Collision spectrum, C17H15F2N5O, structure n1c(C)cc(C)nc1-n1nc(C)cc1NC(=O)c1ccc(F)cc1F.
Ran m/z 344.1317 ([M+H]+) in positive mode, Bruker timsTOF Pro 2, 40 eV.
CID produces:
[113.020/0.06,141.015/1.00,220.069/0.46,326.121/0.10]
CCS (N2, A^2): 174.8
